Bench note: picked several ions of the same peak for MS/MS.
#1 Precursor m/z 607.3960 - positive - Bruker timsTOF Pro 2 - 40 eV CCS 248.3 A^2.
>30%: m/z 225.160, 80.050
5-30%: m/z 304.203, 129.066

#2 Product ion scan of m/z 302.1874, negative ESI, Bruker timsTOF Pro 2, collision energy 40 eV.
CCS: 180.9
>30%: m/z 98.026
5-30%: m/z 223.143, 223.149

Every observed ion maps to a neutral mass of 303.1944 from 607.3960 as [2M+H]+, 303.1947 from 302.1874 as [M-H]-.
1. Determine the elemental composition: C17H25N3O2
2. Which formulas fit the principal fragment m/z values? from the [M-H]- precursor, 98.026 C4H4NO2-
3. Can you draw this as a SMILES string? O=C(NCc1ccc[nH]1)C1CC(=O)N(C2CCCCCC2)C1
4. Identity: 1-cycloheptyl-5-oxo-N-[(1H-pyrrol-2-yl)methyl]pyrrolidine-3-carboxamide
